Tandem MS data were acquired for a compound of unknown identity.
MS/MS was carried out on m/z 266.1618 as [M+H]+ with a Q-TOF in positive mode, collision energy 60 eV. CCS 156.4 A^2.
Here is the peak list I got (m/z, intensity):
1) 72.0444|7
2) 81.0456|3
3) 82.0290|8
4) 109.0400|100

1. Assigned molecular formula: C12H19N5O2
2. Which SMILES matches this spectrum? CN(C)C(=O)N1CCN(C(=O)c2cnn(C)c2)CC1
